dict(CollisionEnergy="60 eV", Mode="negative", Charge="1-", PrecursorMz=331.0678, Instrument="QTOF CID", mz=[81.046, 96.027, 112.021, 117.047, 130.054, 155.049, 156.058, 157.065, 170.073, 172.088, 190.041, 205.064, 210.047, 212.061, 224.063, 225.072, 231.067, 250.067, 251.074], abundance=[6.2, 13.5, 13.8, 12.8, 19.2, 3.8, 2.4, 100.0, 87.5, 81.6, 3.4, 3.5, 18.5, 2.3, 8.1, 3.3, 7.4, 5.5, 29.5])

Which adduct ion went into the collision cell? [M-H]-
Which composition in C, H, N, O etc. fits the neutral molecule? C15H13FN4O2S
Give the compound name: 5-fluoro-N-[3-(1-methyl-1H-imidazol-2-yl)phenyl]pyridine-3-sulfonamide
Top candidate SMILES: Cn1ccnc1-c1cccc(NS(=O)(=O)c2cncc(F)c2)c1
